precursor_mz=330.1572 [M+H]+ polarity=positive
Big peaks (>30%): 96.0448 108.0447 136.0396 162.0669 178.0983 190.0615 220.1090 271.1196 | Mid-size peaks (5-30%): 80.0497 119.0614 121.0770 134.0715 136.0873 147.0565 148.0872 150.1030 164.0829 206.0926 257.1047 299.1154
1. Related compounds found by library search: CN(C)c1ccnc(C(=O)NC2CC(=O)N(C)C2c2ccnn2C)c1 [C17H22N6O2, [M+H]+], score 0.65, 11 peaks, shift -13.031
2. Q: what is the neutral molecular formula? C16H19N5O3
3. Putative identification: 3-cyclopropyl-N-[(2R,3R)-1-methyl-2-(1-methyl-1H-pyrazol-5-yl)-5-oxopyrrolidin-3-yl]-1,2-oxazole-5-carboxamide
4. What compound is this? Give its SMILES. o1nc(C2CC2)cc1C(=O)NC1CC(=O)N(C)C1c1ccnn1C
5. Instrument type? Bruker timsTOF Pro 2
6. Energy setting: 40 eV
7. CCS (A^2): 188.7
